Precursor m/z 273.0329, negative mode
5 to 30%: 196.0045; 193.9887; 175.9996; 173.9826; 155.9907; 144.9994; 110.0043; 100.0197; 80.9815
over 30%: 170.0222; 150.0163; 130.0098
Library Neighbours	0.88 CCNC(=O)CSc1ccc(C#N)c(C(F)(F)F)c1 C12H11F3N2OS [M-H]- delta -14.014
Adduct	[M-H]-
Formula	C11H9F3N2OS
Fragments	170.0222 C8H3F3N-, 150.0163 C8H2F2N-, 130.0098 C8HFN-
Smiles	S(CC(=O)NC)c1ccc(C#N)c(C(F)(F)F)c1
Instrument	Bruker timsTOF Pro 2
Collision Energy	60 eV
Ccs	165.8
